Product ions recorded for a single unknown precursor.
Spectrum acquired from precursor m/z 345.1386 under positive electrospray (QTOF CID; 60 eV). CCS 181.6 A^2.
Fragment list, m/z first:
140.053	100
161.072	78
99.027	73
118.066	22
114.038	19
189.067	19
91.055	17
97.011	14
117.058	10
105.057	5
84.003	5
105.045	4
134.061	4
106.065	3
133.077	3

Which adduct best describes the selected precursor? [M+H]+. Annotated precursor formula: C17H21N4O2S+. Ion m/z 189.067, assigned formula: C10H9N2O2+. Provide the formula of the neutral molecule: C17H20N4O2S. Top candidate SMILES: Cc1nc(C)c(C(C)NC(=O)c2cccc(N3CCNC3=O)c2)s1. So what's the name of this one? N-[1-(2,4-dimethyl-1,3-thiazol-5-yl)ethyl]-3-(2-oxoimidazolidin-1-yl)benzamide.
